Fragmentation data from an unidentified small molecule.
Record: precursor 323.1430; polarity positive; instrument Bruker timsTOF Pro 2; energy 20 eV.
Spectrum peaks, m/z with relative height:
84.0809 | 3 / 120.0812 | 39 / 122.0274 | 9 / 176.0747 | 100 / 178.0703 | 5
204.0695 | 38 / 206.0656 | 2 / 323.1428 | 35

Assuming [M+H]+, subtracting the adduct gives 323.1430 - 1.0073 = 322.1357 Da for the neutral.
Considering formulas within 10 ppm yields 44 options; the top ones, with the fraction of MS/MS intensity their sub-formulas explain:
C13H23FN2O4S -1.7 ppm, 100%
C16H22N2O3S +1.9 ppm, 100%
C11H17F3N6O2 -2.4 ppm, 100%
C14H19FN6S -5.8 ppm, 99%
Fragment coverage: C16H22N2O3S equals C11H17F3N6O2. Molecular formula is C16H22N2O3S (+1.9 ppm, RDBE 7).
Working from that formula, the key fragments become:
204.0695 C8H14NO3S+, loss of C8H9N
176.0747 C7H14NO2S+, loss of C9H9NO
122.0274 C3H8NO2S+, loss of C13H15NO
120.0812 C8H10N+, loss of C8H13NO3S
84.0809 C5H10N+, loss of C11H13NO3S; tetrahydropyridinium (piperidine type)
Identification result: 1-[1-(ethanesulfonyl)piperidine-4-carbonyl]-2,3-dihydro-1H-indole (C16H22N2O3S) with SMILES CCS(=O)(=O)N1CCC(C(=O)N2CCc3ccccc32)CC1.
